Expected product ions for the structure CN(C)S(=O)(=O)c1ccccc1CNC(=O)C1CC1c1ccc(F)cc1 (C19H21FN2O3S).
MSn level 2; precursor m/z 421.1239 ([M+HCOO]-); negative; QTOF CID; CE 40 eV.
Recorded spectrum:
63.964|58 O2S-
64.971|42 HO2S-
102.033|48 C7H4N-
104.049|33 C7H6N-
108.012|356 C2H6NO2S-
135.061|33 C9H8F-
140.999|40
141.002|103
178.068|68
222.028|38
268.115|999 C17H15FNO-
332.074|125
CCS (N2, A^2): 198.7
